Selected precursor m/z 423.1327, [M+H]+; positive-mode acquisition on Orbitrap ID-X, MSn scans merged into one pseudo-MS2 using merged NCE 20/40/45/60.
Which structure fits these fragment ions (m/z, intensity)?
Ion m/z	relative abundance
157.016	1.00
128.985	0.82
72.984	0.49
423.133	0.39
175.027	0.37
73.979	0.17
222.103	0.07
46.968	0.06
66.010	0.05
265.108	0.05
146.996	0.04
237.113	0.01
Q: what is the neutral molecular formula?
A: C21H19ClN6O2
Q: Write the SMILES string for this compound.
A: CCn1cc(Cl)c(C(=O)N2CCc3c(nc4cc(-c5ccccc5)[nH]n4c3=O)C2)n1
